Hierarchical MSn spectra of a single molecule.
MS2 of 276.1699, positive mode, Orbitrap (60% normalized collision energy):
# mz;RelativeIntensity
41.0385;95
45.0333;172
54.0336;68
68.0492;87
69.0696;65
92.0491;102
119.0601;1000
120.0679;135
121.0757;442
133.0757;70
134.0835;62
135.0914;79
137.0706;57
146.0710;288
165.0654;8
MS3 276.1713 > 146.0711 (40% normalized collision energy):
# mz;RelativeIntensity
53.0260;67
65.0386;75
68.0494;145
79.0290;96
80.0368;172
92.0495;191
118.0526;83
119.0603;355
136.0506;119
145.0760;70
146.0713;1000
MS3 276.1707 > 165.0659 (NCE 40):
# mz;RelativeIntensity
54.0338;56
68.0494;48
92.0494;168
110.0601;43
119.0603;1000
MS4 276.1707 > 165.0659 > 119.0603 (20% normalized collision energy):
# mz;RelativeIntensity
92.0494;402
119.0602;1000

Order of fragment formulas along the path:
C15H22N3O2+ -(C7H14O2)-> C8H8N3+
Q: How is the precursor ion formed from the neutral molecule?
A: [M+H]+
Q: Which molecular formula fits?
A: C15H21N3O2
Q: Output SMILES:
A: CCC1(C)COCCN1C(=O)c1ccnc(C2CC2)n1
